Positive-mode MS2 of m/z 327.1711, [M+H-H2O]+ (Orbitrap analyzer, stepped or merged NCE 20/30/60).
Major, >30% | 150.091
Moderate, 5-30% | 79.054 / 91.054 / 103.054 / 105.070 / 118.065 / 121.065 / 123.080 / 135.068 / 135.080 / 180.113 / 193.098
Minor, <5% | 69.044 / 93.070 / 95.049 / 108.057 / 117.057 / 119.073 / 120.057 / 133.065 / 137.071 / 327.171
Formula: C19H24N2O4
Fragments: 150.091 C9H12NO+; 135.080 C9H11O+; 105.070 C8H9+
Groups: alcohol, methoxy, urea, benzene ring
Smiles: COc1cccc(C(O)CNC(=O)NC(C)c2cccc(OC)c2)c1
